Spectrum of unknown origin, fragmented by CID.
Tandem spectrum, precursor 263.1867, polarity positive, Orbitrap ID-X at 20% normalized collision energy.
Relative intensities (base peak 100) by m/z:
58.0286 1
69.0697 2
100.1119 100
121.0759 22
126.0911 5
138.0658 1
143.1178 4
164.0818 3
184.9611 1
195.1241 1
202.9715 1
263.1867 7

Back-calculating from [M+H]+, 263.1867 - 1.0073 yields a neutral mass of 262.1794 Da.
5 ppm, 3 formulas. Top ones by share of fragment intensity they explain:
C14H22N4O +0.2 ppm, 99%
C14H30S2 +2.0 ppm, 2%
C11H23FN4O2 -4.1 ppm, 80%
The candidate C14H22N4O wins on explained fragment intensity; error +0.2 ppm, RDBE 6.
Product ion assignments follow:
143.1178 C7H15N2O+, loss of C7H8N2
126.0911 C7H12NO+, loss of C7H11N3
121.0759 C7H9N2+, loss of C7H14N2O
100.1119 C6H14N+, loss of C8H9N3O
Interpreted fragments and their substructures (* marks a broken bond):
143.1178 *NC(=O)N(C)C1CCCC1
126.0911 *C(=O)N(C)C1CCCC1
121.0759 *C1CCc2cn[nH]c2C1
100.1119 *N(C)C1CCCC1
The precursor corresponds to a C14H22N4O species with structure CN(C(=O)NC1CCc2cn[nH]c2C1)C1CCCC1.
